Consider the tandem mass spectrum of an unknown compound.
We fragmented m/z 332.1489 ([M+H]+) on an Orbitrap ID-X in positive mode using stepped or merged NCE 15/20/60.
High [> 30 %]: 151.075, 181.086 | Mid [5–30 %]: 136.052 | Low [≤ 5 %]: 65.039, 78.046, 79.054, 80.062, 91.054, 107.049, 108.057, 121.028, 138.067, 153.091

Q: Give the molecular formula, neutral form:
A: C18H21NO5
Q: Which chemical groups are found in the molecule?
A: methoxy, secondary amine, benzene ring
Q: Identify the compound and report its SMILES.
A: C(NCc1cc(OC)c(OC)cc1OC)c1ccc2c(c1)OCO2
Q: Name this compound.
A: 1-(1,3-benzodioxol-5-yl)-N-(2,4,5-trimethoxybenzyl)methanamine
